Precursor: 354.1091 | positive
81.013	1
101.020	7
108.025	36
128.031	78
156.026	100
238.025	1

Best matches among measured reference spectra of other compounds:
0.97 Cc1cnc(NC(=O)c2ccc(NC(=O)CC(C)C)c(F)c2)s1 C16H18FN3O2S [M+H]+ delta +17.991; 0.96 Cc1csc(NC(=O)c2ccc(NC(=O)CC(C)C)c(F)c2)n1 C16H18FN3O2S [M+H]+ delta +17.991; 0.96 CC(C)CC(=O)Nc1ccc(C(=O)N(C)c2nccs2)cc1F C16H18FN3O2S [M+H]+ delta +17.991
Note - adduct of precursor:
[M+H]+
Possible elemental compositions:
C9H17F2N9S2 (+0.5 ppm), C16H17F2N3O2S (+2.5 ppm), C9H14F3N9OS (+6.8 ppm); 94 CHNOPSFCl formulas within 10 ppm
Which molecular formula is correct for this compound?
C16H17F2N3O2S
For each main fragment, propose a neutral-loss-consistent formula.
156.026 C7H4F2NO+, 128.031 C6H4F2N+, 108.025 C6H3FN+
Which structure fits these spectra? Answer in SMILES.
CC(C)(C)CC(=O)Nc1c(F)cc(C(=O)Nc2nccs2)cc1F
Which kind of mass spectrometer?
Bruker timsTOF Pro 2
Which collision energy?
60 eV
CCS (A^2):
191.6
